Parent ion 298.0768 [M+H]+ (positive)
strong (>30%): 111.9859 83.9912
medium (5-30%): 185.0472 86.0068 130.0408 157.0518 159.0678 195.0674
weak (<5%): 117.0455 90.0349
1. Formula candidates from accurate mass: C14H11N5OS (+3.7 ppm), C8H11ClF3N7 (-7.2 ppm), C11H9F2N5O3 (+7.3 ppm), C7H14F3NO8 (+8.0 ppm), C11H7N9O2 (-9.2 ppm); 46 CHNOPSFCl formulas within 10 ppm
2. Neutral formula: C14H11N5OS
3. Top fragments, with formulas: 195.0674 C11H7N4+, 185.0472 C9H5N4O+, 159.0678 C8H7N4+, 157.0518 C8H5N4+, 111.9859 C4H2NOS+, 86.0068 C3H4NS+, 83.9912 C3H2NS+
4. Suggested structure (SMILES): CCn1c(NC(=O)c2cscn2)nc2cc(C#N)ccc21
5. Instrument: Bruker timsTOF Pro 2
6. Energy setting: 60 eV
7. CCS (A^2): 169.1
